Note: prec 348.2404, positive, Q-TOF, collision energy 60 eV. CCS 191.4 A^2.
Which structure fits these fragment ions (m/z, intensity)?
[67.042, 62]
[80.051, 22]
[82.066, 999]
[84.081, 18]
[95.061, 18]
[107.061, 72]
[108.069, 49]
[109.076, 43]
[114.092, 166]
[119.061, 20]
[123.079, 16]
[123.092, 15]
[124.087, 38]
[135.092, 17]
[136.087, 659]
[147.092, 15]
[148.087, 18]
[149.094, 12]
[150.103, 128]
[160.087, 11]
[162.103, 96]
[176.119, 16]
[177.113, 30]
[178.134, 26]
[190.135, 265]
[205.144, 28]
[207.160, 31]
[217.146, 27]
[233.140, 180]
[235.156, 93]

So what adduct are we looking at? [M+H]+. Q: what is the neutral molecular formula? C18H29N5O2. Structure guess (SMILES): COC1CC(C(=O)NC2CCN(c3cc(C)nc(C)n3)CC2)N(C)C1.
